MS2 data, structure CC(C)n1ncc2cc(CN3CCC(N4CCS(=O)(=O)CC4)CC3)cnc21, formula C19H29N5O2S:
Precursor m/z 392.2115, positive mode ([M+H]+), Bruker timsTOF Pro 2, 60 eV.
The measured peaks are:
strong (>30%): 132.0560 [C7H6N3+]
medium (5-30%): 174.1032 [C10H12N3+] 105.0452
weak (<5%): 78.0345 [C5H4N+]
CCS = 195.4
